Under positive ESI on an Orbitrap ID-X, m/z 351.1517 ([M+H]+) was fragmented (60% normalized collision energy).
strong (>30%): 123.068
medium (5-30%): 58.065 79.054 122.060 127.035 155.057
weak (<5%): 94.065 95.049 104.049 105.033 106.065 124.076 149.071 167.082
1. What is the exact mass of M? 350.1442
2. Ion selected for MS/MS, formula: C18H21F2N2O3+
3. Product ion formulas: 127.035 C7H5F2+; 123.068 C7H9NO+; 58.065 C3H8N+
4. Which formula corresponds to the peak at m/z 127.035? C7H5F2+
5. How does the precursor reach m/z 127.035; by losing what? C11H16N2O3
6. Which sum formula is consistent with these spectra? C18H20F2N2O3
7. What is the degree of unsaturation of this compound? 9
8. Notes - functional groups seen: amide, alcohol, benzene ring, pyridine, aryl fluoride
9. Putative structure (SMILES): CCc1cc(C(=O)NC(CC)C(O)c2c(F)cccc2F)cc(=O)[nH]1
